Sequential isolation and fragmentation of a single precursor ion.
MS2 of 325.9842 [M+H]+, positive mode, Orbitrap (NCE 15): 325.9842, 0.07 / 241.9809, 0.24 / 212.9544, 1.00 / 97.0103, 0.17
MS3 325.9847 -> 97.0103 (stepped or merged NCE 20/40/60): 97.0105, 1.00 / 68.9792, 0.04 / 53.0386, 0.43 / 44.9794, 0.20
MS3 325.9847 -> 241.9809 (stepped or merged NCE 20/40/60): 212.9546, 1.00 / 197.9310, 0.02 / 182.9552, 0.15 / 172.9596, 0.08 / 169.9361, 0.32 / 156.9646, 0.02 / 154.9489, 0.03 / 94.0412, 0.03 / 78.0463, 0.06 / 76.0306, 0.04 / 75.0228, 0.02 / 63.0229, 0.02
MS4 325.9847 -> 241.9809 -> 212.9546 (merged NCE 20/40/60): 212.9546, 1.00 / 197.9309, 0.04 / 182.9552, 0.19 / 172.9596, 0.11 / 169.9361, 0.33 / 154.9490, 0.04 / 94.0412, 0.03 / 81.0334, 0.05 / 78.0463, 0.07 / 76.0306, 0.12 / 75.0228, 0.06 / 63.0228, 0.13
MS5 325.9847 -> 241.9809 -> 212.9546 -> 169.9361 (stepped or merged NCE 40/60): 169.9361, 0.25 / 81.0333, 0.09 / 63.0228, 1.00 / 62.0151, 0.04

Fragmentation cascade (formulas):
C13H13BrNO2S+ -(C8H8BrNO2)-> C5H5S+
C13H13BrNO2S+ -(C4H4S)-> C9H9BrNO2+ -(CH3N)-> C8H6BrO2+ -(C2H3O)-> C6H3BrO+
Formula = C13H12BrNO2S
Name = 5-bromo-2-methoxy-N-(2-thienylmethyl)benzamide
Smiles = COc1ccc(Br)cc1C(=O)NCc1cccs1
